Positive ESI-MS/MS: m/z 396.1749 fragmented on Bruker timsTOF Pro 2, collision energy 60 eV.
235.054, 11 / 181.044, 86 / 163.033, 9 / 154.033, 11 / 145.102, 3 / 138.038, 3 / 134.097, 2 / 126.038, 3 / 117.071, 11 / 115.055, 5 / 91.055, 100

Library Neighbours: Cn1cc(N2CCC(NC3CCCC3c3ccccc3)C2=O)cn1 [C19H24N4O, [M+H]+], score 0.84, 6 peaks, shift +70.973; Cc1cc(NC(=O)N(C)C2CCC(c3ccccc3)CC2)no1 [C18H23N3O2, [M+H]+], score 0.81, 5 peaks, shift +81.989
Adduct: [M+H]+
Formula: C22H25N3O2S
Fragments: 181.044 C8H9N2OS+, 163.033 C8H7N2S+, 117.071 C9H9+, 115.055 C9H7+, 91.055 C7H7+
Smiles: Cc1sc2ncn(CCC(=O)NCC3(c4ccccc4)CCC3)c(=O)c2c1C
